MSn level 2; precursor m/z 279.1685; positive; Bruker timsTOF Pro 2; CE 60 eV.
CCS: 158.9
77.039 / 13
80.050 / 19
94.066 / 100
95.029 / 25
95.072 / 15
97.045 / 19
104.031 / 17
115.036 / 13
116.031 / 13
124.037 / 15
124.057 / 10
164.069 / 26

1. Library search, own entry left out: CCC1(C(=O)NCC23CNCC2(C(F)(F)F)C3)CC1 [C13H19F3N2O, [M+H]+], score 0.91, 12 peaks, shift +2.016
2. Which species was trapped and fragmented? [M+H]+
3. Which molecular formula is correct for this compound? C13H21F3N2O
4. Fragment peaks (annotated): 164.069 C7H9F3N+, 94.066 C6H8N+, 80.050 C5H6N+
5. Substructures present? amide; secondary amine; piperidine; pyrrolidine; trifluoromethyl
6. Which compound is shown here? rac-2,2-dimethyl-N-{[(1R,5S)-5-(trifluoromethyl)-3-azabicyclo[3.1.0]hexan-1-yl]methyl}butanamide
7. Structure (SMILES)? CCC(C)(C)C(=O)NCC12CNCC1(C(F)(F)F)C2
